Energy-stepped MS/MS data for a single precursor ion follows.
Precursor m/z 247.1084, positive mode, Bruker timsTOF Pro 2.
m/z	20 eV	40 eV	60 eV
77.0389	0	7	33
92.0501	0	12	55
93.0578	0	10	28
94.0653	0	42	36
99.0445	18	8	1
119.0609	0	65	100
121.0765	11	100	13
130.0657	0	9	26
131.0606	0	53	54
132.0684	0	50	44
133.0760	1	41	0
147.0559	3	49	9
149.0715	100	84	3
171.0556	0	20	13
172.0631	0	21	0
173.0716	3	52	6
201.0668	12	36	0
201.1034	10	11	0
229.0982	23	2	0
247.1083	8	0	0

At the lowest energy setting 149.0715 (C8H9N2O+) is the base peak; at the highest, 119.0609 (C7H7N2+) is.
{"adduct": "[M+H]+", "fragments": "229.0982 C13H13N2O2+; 201.1034 C12H13N2O+; 201.0668 C11H9N2O2+; 173.0716 C10H9N2O+; 172.0631 C10H8N2O+; 171.0556 C10H7N2O+; 149.0715 C8H9N2O+; 147.0559 C8H7N2O+", "formula": "C13H14N2O3", "smiles": "O=C1CN(C(=O)C2CCOC2)c2ccccc2N1", "name": "4-(oxolane-3-carbonyl)-1,2,3,4-tetrahydroquinoxalin-2-one"}
